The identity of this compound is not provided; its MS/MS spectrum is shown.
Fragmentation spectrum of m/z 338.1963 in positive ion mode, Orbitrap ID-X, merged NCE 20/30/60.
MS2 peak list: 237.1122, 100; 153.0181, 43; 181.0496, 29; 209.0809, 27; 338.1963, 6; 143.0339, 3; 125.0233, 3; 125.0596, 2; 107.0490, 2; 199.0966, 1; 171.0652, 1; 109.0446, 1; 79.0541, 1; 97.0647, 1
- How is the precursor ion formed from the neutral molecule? [M+H]+
- Give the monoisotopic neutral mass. 337.1889
- From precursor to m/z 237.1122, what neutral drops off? C5H11NO
- Formula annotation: C18H27NO5
- RDBE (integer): 6
- Which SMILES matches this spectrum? CCOc1cc(C(=O)NCC2CCCO2)cc(OCC)c1OCC
